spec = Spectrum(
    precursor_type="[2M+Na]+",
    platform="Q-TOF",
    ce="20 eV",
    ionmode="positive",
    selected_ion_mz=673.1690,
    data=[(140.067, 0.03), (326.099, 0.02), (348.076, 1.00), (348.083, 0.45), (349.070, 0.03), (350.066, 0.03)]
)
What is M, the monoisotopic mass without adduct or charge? 325.0885. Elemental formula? C17H15N3O2S. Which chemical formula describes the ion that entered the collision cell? C34H30N6NaO4S2+.
